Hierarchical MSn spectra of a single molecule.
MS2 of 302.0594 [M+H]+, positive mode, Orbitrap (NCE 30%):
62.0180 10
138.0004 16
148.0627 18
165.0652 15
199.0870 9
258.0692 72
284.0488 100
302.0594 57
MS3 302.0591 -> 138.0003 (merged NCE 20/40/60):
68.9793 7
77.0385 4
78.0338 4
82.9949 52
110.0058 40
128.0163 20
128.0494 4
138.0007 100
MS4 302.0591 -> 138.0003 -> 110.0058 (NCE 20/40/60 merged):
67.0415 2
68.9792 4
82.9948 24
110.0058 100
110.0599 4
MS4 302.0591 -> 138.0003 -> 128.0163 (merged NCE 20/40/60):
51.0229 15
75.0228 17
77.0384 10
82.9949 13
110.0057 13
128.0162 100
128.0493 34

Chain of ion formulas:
C14H12N3O3S+ -(C8H8N2O2)-> C6H4NOS+ -(CO)-> C5H4NS+
FORMULA	C14H11N3O3S
SMILES	COc1ccc2nc(Sc3ncccc3C(=O)O)[nH]c2c1
NAME	2-[(6-methoxy-1H-1,3-benzodiazol-2-yl)sulfanyl]pyridine-3-carboxylic acid
